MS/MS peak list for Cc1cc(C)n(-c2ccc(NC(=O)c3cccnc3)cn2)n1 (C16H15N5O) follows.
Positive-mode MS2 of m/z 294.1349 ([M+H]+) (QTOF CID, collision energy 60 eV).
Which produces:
above 30% of base peak: m/z 78.0344 [C5H4N+]	116.0501	119.0609	120.0684	143.0603 [C9H7N2+]	160.0874 [C9H10N3+]
5-30%: m/z 80.0501 [C5H6N+]	89.0391	92.0506	93.0451 [C5H5N2+]	105.0452 [C6H5N2+]	106.0293 [C6H4NO+]	108.0684	118.0656	133.0763	142.0531 [C9H6N2+]	145.0760	147.0769	170.0716 [C10H8N3+]
CCS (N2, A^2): 174.5
